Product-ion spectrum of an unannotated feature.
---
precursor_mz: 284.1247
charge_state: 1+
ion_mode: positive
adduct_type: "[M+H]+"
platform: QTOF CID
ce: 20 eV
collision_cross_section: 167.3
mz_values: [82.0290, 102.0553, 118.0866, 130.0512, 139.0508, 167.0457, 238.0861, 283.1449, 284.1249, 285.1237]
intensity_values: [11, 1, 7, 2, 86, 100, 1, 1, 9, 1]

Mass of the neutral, [M+H]+ basis: 284.1247 - 1.0073 = 283.1174 Da
Tolerance 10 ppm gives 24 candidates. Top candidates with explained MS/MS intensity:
C12H17N3O5 +2.1 ppm, 99%
C10H14FN7O2 -6.6 ppm, 99%
C11H18N5O2P -8.4 ppm, 99%
Result: C12H17N3O5 (+2.1 ppm, RDBE 6). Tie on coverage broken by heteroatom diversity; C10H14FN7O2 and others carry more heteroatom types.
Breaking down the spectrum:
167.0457 C7H7N2O3+, loss of C5H11NO2
139.0508 C6H7N2O2+, loss of C6H11NO3
118.0866 C5H12NO2+, loss of C7H6N2O3
82.0290 C4H4NO+, loss of C8H14N2O4
Fragments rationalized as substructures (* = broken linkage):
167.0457 *C(=O)Cn1ccc(=O)n(C)c1=O
139.0508 *Cn1ccc(=O)n(C)c1=O
118.0866 *N(C)CC(=O)OCC
82.0290 *CC(=O)N(C)C*
The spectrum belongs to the C12H17N3O5 compound CCOC(=O)CN(C)C(=O)Cn1ccc(=O)n(C)c1=O.
